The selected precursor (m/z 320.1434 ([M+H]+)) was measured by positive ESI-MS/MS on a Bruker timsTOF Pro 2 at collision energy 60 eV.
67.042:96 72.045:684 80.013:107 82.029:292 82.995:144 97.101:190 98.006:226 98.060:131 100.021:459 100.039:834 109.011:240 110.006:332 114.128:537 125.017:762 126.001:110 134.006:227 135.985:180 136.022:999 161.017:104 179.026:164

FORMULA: C16H21N3O2S
FRAGMENTS: 125.017 C5H5N2S+; 114.128 C7H16N+; 72.045 C3H6NO+
SMILES: C(Cc1nc(-c2ccsc2)no1)C(=O)N1C(C)CCCC1C
